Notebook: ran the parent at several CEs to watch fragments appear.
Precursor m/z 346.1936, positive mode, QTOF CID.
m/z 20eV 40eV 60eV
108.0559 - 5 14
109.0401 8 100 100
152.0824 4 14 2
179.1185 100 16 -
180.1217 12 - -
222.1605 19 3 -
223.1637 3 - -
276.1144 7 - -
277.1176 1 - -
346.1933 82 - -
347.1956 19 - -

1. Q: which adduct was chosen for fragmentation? [M+H]+
2. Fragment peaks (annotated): 222.1605 C12H20N3O+, 109.0401 C5H5N2O+, 108.0559 C5H6N3+
3. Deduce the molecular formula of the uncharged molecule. C19H24FN3O2
4. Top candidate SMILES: CCC(CC)n1nc(C(=O)N2CCOc3ccc(F)cc3C2)cc1C
5. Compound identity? 7-fluoro-4-[5-methyl-1-(pentan-3-yl)-1H-pyrazole-3-carbonyl]-2,3,4,5-tetrahydro-1,4-benzoxazepine
